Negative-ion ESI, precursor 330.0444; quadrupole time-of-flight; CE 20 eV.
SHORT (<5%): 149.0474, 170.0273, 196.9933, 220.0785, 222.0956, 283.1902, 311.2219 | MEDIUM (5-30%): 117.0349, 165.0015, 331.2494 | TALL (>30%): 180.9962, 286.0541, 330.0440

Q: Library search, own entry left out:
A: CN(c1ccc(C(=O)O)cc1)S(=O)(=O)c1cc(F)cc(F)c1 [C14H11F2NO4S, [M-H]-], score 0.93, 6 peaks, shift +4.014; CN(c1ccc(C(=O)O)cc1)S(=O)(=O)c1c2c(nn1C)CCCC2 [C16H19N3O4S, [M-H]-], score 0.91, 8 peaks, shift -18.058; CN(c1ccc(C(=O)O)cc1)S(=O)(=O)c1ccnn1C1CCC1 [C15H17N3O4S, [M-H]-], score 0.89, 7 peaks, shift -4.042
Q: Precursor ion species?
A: [M-H]-
Q: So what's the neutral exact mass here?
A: 331.0514
Q: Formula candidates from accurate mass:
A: C16H13NO5S (+0.7 ppm), C14H15F2NO2S2 (+1.4 ppm), C12H12F2N3O4P (-5.1 ppm); 82 CHNOPSFCl formulas within 10 ppm
Q: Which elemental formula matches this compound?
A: C16H13NO5S
Q: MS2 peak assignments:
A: 286.0541 C15H12NO3S-, 180.9962 C8H5O3S-, 165.0015 C8H5O2S-, 117.0349 C8H5O-
Q: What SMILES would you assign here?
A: c1cc(C(=O)O)ccc1N(C)S(=O)(=O)c1cc2ccccc2o1
